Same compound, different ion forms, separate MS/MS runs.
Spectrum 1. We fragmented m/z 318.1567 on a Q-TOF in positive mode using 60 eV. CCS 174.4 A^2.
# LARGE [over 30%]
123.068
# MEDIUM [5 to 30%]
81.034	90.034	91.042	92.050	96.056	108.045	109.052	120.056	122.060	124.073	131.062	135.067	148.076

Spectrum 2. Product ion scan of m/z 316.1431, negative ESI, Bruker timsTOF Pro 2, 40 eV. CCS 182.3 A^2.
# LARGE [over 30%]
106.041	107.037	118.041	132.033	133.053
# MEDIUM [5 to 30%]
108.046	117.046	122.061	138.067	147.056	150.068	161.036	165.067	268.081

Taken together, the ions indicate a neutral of 317.1494 from 318.1567 as [M+H]+; 317.1504 from 316.1431 as [M-H]-.
Give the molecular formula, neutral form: C15H19N5O3. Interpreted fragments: from the [M+H]+ precursor, 135.067 C6H7N4+; 123.068 C5H7N4+; 122.060 C7H8NO+; 108.045 C6H6NO+; 91.042 C6H5N+. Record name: 2-methoxy-4-[(2S,4R)-4-methoxy-2-(1H-1,2,4-triazol-5-yl)pyrrolidine-1-carbonyl]-6-methylpyridine. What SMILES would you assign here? COc1cc(C(=O)N2CC(OC)CC2c2ncn[nH]2)cc(C)n1.
